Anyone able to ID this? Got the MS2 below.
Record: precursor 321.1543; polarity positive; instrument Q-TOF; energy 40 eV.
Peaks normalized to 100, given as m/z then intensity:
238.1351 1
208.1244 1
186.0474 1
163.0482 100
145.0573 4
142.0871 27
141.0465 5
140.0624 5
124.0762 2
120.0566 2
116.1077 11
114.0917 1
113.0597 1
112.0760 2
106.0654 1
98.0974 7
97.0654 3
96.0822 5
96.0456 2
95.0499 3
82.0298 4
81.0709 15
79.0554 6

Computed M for [M+H]+: 321.1543 - 1.0073 = 320.1470
32 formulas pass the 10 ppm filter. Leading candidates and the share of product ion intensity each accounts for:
C14H23F2N2O2P +1.6 ppm, 100%
C13H19F3N4O2 +3.2 ppm, 100%
C11H16N10O2 +3.9 ppm, 99%
C13H19F3N4O2 and C14H23F2N2O2P tie on the fragments. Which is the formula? C13H19F3N4O2 (+3.2 ppm, RDBE 5).
Interpreting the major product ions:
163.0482 C6H6F3N2+, loss of C7H14N2O2
142.0871 C7H12NO2+, loss of C6H8F3N3
140.0624 C6H7FN3+, loss of C7H13F2NO2
116.1077 C6H14NO+, loss of C7H6F3N3O
98.0974 C6H12N+, loss of C7H8F3N3O2
96.0822 C6H10N+, loss of C7H10F3N3O2
81.0709 C6H9+, loss of C7H11F3N4O2
Output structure c1(CNC(=O)N2CC(C)C(CO)C2)cn(C)nc1C(F)(F)F, formula C13H19F3N4O2.
